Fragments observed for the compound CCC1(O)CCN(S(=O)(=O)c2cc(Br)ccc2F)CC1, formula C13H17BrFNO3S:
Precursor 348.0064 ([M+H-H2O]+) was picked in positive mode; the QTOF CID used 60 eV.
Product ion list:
strong (>30%): 94.0212 172.9406 200.9489
medium (5-30%): 96.0802 111.1021
